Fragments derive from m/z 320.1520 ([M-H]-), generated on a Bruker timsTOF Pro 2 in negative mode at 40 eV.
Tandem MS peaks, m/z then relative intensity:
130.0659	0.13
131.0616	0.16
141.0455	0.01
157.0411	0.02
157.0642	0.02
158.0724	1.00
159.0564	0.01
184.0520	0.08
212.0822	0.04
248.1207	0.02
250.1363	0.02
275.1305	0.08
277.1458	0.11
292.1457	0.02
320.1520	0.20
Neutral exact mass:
321.1590
What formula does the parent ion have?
C18H18N5O-
Determine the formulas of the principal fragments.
158.0724 C9H8N3-, 131.0616 C8H7N2-, 130.0659 C9H8N-
Fragment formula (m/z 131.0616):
C8H7N2-
The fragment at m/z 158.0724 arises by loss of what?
C9H10N2O
Molecular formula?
C18H19N5O
What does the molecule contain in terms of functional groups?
amide, benzene ring, pyrazole
Compound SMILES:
Cn1ncc2c1CC(C(=O)Nc1cccc(-c3cn[nH]c3)c1)CC2
